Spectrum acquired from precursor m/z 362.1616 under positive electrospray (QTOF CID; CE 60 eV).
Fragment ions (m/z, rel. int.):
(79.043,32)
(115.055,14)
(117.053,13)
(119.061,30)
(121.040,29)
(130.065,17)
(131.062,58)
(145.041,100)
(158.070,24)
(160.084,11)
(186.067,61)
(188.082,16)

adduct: [M+H]+
formula: C20H19N5O2
smiles: n1ccc(-n2ncc(C(=O)N3CCc4c(cccc4C(N)=O)C3)c2C)cc1
